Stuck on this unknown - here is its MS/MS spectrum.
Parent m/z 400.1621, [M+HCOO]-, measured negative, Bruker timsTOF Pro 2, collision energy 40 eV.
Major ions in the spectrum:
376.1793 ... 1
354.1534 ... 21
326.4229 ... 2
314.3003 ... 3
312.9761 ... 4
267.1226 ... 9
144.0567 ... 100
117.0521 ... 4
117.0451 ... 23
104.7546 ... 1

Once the [M+HCOO]- adduct is accounted for, M = 400.1621 - 44.9982 = 355.1639 Da.
48 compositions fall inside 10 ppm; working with C18H21N5O3 (-1.5 ppm; RDBE 11).
Top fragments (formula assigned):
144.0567 C8H6N3-, loss of C11H16N2O5
117.0451 C7H5N2-, loss of C12H17N3O5
Cleaved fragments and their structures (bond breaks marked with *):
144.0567 *c1ncn(-c2ccccc2)n1
The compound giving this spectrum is (3aR,7aR)-N-methyl-2-(1-phenyl-1H-1,2,4-triazole-3-carbonyl)-octahydropyrano[3,4-c]pyrrole-7a-carboxamide, C18H21N5O3, SMILES CNC(=O)C12CCOCC1CN(C(=O)c1ncn(-c3ccccc3)n1)C2.
